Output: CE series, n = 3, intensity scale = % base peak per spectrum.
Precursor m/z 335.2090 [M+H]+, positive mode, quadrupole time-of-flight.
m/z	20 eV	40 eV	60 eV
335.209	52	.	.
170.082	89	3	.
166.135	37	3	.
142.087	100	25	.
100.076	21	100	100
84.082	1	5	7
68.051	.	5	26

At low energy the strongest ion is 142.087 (C7H12NO2+), but at high energy 100.076 (C5H10NO+) outgrows it.
Fragment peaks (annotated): 170.082 C8H12NO3+; 166.135 C9H16N3+; 142.087 C7H12NO2+; 100.076 C5H10NO+; 68.051 C4H6N+. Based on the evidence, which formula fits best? C17H26N4O3. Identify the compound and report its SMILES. COC1CC(C(=O)N2CCCC(n3cc(C)cn3)C2)N(C(C)=O)C1.
